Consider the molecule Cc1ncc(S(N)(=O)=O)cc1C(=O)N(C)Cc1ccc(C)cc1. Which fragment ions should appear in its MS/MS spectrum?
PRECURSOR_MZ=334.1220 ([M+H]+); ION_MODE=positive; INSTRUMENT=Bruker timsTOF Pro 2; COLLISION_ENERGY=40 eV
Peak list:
| m/z | rel. int. | ion |
|---|---|---|
| 77.039 | 4 | C6H5+ |
| 79.055 | 6 | C6H7+ |
| 103.055 | 4 | C8H7+ |
| 105.070 | 100 | C8H9+ |
| 134.097 | 27 | C9H12N+ |
| 171.023 | 44 |  |
| 199.018 | 52 |  |
| 201.033 | 44 |  |
Collision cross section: 178.1
